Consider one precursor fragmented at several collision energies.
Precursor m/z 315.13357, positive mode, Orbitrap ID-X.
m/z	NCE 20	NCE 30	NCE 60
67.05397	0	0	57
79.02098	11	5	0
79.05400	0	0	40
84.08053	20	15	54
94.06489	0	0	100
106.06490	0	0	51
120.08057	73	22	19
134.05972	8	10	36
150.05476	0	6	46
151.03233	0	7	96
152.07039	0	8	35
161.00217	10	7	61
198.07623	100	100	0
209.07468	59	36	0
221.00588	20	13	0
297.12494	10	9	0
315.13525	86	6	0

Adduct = [M+H]+
Fragments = 152.07039 C8H10NO2+, 150.05476 C8H8NO2+, 134.05972 C8H8NO+, 120.08057 C8H10N+, 106.06490 C7H8N+, 94.06489 C6H8N+, 79.05400 C6H7+, 67.05397 C5H7+
Formula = C17H18N2O4
Smiles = O=C(Nc1ccc2c(c1)COC2)c1coc(C2CCOCC2)n1
